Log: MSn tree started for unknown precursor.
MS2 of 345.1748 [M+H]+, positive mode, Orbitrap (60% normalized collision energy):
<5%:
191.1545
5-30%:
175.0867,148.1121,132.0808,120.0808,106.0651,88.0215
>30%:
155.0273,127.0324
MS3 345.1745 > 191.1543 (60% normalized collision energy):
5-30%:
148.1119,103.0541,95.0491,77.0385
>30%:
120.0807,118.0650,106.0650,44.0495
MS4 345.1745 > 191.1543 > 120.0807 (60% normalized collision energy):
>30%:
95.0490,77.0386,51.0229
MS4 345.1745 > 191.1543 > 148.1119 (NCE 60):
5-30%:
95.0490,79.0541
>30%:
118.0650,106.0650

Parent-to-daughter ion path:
C18H25N4OS+ -(C6H6N2OS)-> C12H19N2+ -(C4H9N)-> C8H10N+
C18H25N4OS+ -(C6H6N2OS)-> C12H19N2+ -(C2H5N)-> C10H14N+
FORMULA: C18H24N4OS
SMILES: CCNc1ncc(C(=O)N2CCN(c3ccccc3)CC2CC)s1
